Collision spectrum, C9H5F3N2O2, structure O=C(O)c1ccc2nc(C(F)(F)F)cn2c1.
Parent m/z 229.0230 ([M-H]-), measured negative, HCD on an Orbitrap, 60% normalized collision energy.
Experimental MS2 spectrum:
strong (>30%): 88.000
medium (5-30%): 185.033 165.026 145.020 98.003
weak (<5%): 138.016 125.014 91.030
